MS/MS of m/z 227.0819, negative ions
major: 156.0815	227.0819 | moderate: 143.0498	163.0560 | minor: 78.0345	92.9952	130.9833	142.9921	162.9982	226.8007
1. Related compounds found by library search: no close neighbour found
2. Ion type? [M-H]-
3. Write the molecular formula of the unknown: C13H12N2O2
4. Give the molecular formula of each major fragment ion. 156.0815 C11H10N-
5. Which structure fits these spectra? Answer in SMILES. C(=O)(O)C1CC1c1cnn(-c2ccccc2)c1
6. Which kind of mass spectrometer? Orbitrap ID-X
7. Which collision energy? NCE 20/30/60 merged
